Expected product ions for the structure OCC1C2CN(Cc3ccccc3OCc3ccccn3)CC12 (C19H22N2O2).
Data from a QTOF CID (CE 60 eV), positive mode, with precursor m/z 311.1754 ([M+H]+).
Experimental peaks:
65.0390 14 C5H5+
92.0502 100 C6H6N+
154.0660 24 C11H8N+
168.0811 15 C12H10N+
170.0969 13 C12H12N+
180.0815 9 C13H10N+
183.0685 16 C12H9NO+
196.0764 10 C13H10NO+
CCS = 168.6
